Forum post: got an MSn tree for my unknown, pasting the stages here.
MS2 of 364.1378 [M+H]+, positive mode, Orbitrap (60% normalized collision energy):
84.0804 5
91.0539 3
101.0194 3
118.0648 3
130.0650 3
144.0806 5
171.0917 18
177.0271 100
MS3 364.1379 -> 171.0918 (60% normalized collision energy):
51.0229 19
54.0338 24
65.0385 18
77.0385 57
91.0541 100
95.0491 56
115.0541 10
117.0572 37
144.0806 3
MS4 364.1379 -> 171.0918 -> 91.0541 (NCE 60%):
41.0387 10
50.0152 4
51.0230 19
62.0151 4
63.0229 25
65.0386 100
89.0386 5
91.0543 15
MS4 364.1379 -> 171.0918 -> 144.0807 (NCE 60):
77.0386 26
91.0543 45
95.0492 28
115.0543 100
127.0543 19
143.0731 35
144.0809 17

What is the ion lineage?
C17H17F3N5O+ -(C6H6F3N3O)-> C11H11N2+ -(CHN)-> C10H10N+
1. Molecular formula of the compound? C17H16F3N5O
2. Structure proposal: Cn1cc(C(=O)NCCc2ccn(-c3ccccc3)n2)c(C(F)(F)F)n1
